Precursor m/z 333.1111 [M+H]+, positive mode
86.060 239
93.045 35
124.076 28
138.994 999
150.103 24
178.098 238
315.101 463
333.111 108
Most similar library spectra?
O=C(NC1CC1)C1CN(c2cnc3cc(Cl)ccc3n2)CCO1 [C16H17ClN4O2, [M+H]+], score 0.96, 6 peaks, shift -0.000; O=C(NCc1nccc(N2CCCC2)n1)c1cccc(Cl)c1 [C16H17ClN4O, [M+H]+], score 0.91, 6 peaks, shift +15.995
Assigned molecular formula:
C16H17ClN4O2
Peak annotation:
315.101 C16H16ClN4O+; 138.994 C7H4ClO+; 86.060 C4H8NO+
Proposed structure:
O=C(NCc1nccc(N2CCOCC2)n1)c1ccccc1Cl
Instrument:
Orbitrap ID-X
Energy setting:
NCE 45%
